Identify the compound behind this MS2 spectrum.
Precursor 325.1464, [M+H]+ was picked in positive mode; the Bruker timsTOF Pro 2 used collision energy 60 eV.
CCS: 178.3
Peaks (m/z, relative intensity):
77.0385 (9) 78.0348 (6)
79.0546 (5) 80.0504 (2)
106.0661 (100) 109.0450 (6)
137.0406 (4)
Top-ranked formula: C18H17FN4O
Structure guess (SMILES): Cc1ccc(C(=O)Nc2ccn(CCc3ccncc3)n2)cc1F
